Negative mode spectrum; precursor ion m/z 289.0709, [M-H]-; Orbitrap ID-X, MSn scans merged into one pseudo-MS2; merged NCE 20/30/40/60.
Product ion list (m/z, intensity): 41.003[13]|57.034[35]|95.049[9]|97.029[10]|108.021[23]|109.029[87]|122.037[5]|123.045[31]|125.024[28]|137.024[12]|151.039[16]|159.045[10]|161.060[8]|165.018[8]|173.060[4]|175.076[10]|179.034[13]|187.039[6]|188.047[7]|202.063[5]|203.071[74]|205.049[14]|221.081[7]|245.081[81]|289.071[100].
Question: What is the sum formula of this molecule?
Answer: C15H14O6
Question: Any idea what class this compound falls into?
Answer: Phenylpropanoids and polyketides > Flavonoids > Flavans
Question: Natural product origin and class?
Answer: Shikimates and Phenylpropanoids > Flavonoids
Question: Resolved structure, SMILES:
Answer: Oc1cc(O)c2c(c1)OC(c1ccc(O)c(O)c1)C(O)C2
